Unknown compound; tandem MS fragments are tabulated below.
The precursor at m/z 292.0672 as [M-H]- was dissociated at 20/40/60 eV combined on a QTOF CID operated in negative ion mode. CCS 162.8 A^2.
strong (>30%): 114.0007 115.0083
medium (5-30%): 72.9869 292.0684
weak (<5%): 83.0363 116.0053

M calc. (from [M-H]-): 292.0672 + 1.0073 = 293.0745 Da
Considering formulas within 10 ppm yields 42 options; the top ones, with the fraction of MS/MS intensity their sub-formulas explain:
C12H12FN5OS -0.6 ppm, 100%
C15H11N5S +3.3 ppm, 100%
C7H12F5N5S +3.8 ppm, 100%
C12H15N5S2 -8.2 ppm, 100%
On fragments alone C12H12FN5OS and C15H11N5S are a draw. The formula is C12H12FN5OS (-0.6 ppm, RDBE 9).
Assign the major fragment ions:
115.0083 C2H3N4S-, loss of C10H8FNO
114.0007 C4H4NOS-, loss of C8H7FN4
Fragment-to-structure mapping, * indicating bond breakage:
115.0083 *Sc1nnc(N)[nH]1
114.0007 *SC1CCN(*)C1=O
These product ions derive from Nc1nnc(SC2CCN(c3ccccc3F)C2=O)[nH]1, molecular formula C12H12FN5OS.
